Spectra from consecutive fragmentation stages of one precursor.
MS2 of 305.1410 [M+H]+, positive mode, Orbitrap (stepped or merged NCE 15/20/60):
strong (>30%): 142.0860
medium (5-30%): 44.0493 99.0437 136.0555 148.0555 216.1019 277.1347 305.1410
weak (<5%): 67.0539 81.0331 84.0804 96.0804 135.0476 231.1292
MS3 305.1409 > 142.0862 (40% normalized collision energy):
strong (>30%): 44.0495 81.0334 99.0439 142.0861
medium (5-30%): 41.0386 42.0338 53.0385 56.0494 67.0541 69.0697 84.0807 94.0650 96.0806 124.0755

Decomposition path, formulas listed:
C15H18FN4O2+ -(C8H6FN3)-> C7H12NO2+
Molecular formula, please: C15H17FN4O2
Write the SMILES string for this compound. O=C(O)C1CCN(Cc2cnnn2-c2ccccc2F)CC1
